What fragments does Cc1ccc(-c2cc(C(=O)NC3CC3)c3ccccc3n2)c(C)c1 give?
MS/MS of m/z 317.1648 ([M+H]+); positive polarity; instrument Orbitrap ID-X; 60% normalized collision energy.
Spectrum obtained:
- m/z 119.0854 RelativeIntensity 3
- m/z 129.0697 RelativeIntensity 5
- m/z 156.0806 RelativeIntensity 5
- m/z 217.0889 RelativeIntensity 8
- m/z 218.0965 RelativeIntensity 28
- m/z 232.1121 RelativeIntensity 32
- m/z 233.1199 RelativeIntensity 100
- m/z 234.1277 RelativeIntensity 11
- m/z 246.1276 RelativeIntensity 4
- m/z 247.1355 RelativeIntensity 24
- m/z 250.1225 RelativeIntensity 4
- m/z 260.1429 RelativeIntensity 14
- m/z 262.1590 RelativeIntensity 47
- m/z 273.1386 RelativeIntensity 6
- m/z 289.1699 RelativeIntensity 22
